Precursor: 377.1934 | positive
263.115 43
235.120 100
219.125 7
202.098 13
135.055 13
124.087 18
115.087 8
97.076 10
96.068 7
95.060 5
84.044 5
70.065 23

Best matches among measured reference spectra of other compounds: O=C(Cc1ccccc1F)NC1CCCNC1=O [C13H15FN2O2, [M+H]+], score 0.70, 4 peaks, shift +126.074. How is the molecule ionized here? [M+H]+. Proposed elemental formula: C17H24N6O4. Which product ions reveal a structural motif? 70.065 = pyrrolinium (proline/pyrrolidine immonium). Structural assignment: Cn1cncc1CC(NC(=O)C1CCC(=O)N1)C(=O)N1CCCC1C(N)=O. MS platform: Orbitrap ID-X. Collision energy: 45% (normalized).
